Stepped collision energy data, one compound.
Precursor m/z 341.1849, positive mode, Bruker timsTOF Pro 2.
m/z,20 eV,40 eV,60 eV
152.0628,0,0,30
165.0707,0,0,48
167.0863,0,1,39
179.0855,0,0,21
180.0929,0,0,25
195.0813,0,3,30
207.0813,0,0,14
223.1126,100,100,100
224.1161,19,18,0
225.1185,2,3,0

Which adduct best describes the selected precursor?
[M+H]+
Major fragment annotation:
223.1126 C16H15O+; 207.0813 C15H11O+; 195.0813 C14H11O+; 180.0929 C14H12+; 179.0855 C14H11+; 167.0863 C13H11+; 165.0707 C13H9+; 152.0628 C12H8+
Provide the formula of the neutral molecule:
C20H24N2O3
Translate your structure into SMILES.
COCC(N)C(=O)NCc1ccc(-c2ccc3c(c2)CC(C)O3)cc1
